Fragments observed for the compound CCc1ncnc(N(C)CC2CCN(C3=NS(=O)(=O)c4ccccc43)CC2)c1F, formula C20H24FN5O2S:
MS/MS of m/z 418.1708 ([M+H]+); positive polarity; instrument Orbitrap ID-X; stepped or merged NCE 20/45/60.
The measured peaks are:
strong (>30%): 418.1707 263.0850
medium (5-30%): 195.0223 81.0697 184.0064 168.0932 156.0931 79.0541
